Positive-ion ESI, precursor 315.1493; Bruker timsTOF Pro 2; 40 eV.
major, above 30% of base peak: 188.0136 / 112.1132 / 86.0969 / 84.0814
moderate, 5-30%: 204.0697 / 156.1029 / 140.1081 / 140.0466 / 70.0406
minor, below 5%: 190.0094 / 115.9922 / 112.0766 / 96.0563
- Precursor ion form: [M+H]+
- Which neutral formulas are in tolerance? C21H18N2O (+0.4 ppm), C13H22N4O3S (+2.4 ppm), C13H19FN4O4 (+9.5 ppm); 39 CHNOPSFCl formulas within 10 ppm
- Formula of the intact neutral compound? C13H22N4O3S
- Main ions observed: 204.0697 C8H14NO3S+; 140.1081 C8H14NO+; 112.1132 C7H14N+; 86.0969 C5H12N+; 84.0814 C5H10N+
- Structurally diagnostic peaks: 84.0814 = tetrahydropyridinium (piperidine type)
- Compound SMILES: CC(C)n1cnnc1S(=O)(=O)C(C)C(=O)N1CCCCC1
